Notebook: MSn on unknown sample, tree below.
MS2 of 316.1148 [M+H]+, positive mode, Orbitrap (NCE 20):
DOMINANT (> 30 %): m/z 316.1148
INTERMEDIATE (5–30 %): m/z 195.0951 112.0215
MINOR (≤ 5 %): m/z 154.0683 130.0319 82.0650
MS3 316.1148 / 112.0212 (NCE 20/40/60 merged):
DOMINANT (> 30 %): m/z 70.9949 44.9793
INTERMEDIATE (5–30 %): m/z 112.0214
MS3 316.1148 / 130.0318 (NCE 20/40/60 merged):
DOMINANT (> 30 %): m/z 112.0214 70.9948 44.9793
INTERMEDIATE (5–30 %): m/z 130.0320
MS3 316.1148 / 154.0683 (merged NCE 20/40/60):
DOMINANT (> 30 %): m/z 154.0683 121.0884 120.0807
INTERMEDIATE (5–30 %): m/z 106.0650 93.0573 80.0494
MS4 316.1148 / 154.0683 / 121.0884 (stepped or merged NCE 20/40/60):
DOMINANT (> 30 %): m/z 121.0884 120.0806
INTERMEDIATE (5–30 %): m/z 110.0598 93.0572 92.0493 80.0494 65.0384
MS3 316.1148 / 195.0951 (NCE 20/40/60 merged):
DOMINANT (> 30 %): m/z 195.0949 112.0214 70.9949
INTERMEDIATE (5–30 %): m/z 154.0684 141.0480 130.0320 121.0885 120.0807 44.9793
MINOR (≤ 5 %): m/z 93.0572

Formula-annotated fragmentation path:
C13H22N3O2S2+, minus C8H16N2O2S gives C5H6NS+
C13H22N3O2S2+, minus C8H14N2OS gives C5H8NOS+
C13H22N3O2S2+, minus C5H10N2O2S gives C8H12NS+, minus HS gives C8H11N+
C13H22N3O2S2+, minus C3H7NO2S gives C10H15N2S+
formula	C13H21N3O2S2
smiles	Cc1nc(CN2CCC(NS(=O)(=O)C3CC3)CC2)cs1
